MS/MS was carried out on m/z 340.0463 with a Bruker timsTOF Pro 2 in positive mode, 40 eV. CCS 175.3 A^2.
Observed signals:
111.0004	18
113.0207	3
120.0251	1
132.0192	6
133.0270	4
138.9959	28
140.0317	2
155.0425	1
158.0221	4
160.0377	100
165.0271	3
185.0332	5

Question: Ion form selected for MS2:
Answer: [M+H]+
Question: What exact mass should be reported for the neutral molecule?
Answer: 339.0386
Question: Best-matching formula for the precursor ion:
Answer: C15H10ClF3N3O+
Question: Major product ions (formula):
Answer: 160.0377 C7H5F3N+; 158.0221 C7H3F3N+; 133.0270 C6H4F3+
Question: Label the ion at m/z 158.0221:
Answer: C7H3F3N+
Question: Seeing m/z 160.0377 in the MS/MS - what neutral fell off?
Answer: C8H5ClN2O
Question: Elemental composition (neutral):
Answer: C15H9ClF3N3O
Question: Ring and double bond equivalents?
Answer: 11
Question: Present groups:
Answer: aniline nitrogen; benzene ring; aryl fluoride; aryl chloride
Question: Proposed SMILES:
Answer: Fc1ccc(NCc2noc(-c3cccc(Cl)c3)n2)c(F)c1F
